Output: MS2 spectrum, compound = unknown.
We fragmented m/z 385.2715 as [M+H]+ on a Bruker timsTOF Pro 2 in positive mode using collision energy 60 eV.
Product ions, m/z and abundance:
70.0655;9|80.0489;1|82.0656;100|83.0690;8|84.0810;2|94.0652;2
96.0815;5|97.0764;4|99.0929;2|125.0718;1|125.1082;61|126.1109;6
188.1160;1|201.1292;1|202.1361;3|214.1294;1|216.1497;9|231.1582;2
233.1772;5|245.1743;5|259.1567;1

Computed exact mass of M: 384.2638
What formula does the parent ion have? C21H33N6O+
Formula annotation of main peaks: 245.1743 C14H21N4+, 216.1497 C13H18N3+, 125.1082 C7H13N2+, 82.0656 C5H8N+, 70.0655 C4H8N+
Assigned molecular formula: C21H32N6O
In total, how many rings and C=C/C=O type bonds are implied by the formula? 9
Key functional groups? amide; tertiary amine; aniline nitrogen; piperidine; piperazine; pyrrolidine; pyrimidine
Enter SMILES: O=C(C1CN2CCCN1CC2)N1CCC(c2nccc(N3CCCC3)n2)CC1
What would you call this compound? 6-{4-[4-(pyrrolidin-1-yl)pyrimidin-2-yl]piperidine-1-carbonyl}-1,5-diazabicyclo[3.2.2]nonane
